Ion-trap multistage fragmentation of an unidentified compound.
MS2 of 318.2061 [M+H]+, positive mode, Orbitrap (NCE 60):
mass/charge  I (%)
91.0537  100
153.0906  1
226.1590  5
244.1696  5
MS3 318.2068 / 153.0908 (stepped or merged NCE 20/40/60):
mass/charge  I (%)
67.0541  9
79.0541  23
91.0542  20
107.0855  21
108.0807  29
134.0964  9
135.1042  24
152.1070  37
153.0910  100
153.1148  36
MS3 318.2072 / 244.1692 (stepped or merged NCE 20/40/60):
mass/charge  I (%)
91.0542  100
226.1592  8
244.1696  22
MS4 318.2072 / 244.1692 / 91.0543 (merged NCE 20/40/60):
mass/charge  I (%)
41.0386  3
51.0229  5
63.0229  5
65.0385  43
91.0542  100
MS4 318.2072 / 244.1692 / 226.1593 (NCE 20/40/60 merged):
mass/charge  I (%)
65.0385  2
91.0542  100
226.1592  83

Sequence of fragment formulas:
C19H28NO3+, minus C10H15NO gives C9H13O2+
C19H28NO3+, minus C3H6O2 gives C16H22NO+, minus C9H15NO gives C7H7+
C19H28NO3+, minus C3H6O2 gives C16H22NO+, minus H2O gives C16H20N+
1. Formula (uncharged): C19H27NO3
2. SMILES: CCOC(=O)C12CCC(O)CC1CCN(Cc1ccccc1)C2
